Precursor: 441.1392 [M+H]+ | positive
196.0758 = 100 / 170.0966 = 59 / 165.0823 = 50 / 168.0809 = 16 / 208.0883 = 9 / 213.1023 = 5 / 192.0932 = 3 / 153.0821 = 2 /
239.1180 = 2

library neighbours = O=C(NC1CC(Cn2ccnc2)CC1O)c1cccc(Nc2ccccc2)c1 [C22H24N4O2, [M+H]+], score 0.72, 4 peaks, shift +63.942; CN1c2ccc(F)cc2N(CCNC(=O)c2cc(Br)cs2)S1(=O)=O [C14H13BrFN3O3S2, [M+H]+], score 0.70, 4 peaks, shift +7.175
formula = C22H21FN4O3S
precursor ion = C22H22FN4O3S+
fragments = 213.1023 C13H13N2O+; 208.0883 C10H11FN3O+; 196.0758 C13H10NO+; 170.0966 C12H12N+; 168.0809 C12H10N+; 165.0823 C9H10FN2+
smiles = CN1c2ccc(F)cc2N(CCNC(=O)N(c2ccccc2)c2ccccc2)S1(=O)=O
instrument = Orbitrap ID-X
collision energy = NCE 30
